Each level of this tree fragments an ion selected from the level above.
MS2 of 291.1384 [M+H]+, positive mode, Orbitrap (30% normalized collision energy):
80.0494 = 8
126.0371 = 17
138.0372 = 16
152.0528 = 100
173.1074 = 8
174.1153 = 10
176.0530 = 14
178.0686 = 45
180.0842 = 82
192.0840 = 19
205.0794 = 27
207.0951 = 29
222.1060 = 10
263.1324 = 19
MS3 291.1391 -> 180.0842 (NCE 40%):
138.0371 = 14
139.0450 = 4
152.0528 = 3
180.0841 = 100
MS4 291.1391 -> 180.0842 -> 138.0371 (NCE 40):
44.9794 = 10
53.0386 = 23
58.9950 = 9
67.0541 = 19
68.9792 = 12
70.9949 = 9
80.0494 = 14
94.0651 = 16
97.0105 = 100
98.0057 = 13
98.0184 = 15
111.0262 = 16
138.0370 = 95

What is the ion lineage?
C13H19N6S+ -(C3H5N5)-> C10H14NS+ -(C3H6)-> C7H8NS+
Question: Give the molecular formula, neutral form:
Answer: C13H18N6S
Question: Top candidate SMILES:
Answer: Cn1nnnc1N1CCCC(c2nc3c(s2)CCC3)C1
